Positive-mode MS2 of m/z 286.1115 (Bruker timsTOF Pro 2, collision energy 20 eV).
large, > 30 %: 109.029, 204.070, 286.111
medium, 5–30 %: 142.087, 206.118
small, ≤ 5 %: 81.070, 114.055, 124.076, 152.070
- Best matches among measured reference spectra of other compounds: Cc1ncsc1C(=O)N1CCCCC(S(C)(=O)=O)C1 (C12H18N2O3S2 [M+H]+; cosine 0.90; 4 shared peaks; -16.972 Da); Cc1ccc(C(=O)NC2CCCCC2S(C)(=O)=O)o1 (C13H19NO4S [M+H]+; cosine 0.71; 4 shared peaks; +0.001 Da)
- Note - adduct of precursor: [M+H]+
- Which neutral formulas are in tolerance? C12H17FN3O2P (-0.1 ppm), C13H19NO4S (+2.6 ppm), C10H18ClF2N3O2 (-4.7 ppm), C14H12FN5O (+5.7 ppm), C11H22ClFNO2P (-6.5 ppm); 25 CHNOPSFCl formulas within 10 ppm
- Molecular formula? C13H19NO4S
- Major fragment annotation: 206.118 C12H16NO2+; 204.070 C8H14NO3S+; 124.076 C7H10NO+; 109.029 C6H5O2+
- Predicted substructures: amide; sulfone; furan
- Propose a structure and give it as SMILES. Cc1ccc(C(=O)N2CCCC(S(C)(=O)=O)CC2)o1
